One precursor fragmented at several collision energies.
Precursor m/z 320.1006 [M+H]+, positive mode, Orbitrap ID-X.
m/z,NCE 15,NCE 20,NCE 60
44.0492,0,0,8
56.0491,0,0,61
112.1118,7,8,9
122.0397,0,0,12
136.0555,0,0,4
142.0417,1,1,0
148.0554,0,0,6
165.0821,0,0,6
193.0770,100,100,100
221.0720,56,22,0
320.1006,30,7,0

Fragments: 221.0720 C11H10FN2O2+; 193.0770 C10H10FN2O+; 122.0397 C7H5FN+; 56.0491 C3H6N+
Formula: C13H13F4N3O2
Smiles: O=C(CN1CCN(c2ccc(F)cc2)C1=O)NCC(F)(F)F
